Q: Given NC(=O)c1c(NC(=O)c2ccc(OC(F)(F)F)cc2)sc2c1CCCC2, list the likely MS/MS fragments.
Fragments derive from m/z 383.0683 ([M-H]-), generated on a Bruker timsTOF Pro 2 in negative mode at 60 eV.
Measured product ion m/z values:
84.991   93 CF3O-
90.035   2 C6H4N-
118.031   2
123.013   3
125.043   20
150.003   100
150.038   31 C8H8NS-
151.046   31 C8H9NS-
176.042   4
178.033   28 C9H8NOS-
204.027   4
268.029   3
268.035   2
312.032   10 C14H9F3NO2S-
337.027   75 C15H8F3N2O2S-
365.057   6 C17H12F3N2O2S-
366.060   3
Ion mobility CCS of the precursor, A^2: 186.5
